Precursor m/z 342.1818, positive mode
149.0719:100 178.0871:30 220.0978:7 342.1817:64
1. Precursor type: [M+H]+
2. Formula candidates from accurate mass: C11H25ClFN7O2 (+0.9 ppm), C13H29Cl2N5O (-1.2 ppm), C19H23N3O3 (+1.7 ppm), C14H29FNO5P (-6.5 ppm), C19H26ClF2N (+6.9 ppm); 40 CHNOPSFCl formulas within 10 ppm
3. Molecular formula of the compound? C19H23N3O3
4. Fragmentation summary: 220.0978 C12H14NO3+, 178.0871 C10H12NO2+, 149.0719 C8H9N2O+
5. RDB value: 10
6. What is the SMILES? COC(=O)CCN(C(=O)c1cnn2c1CCCC2)c1ccccc1C
7. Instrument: Bruker timsTOF Pro 2
8. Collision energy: 20 eV
9. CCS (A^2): 181.2
